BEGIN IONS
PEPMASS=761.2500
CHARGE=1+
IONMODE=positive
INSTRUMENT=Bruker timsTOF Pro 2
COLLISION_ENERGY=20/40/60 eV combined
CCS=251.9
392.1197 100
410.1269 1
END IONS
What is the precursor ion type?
[2M+Na]+
Which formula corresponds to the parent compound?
C17H18F3N3O3
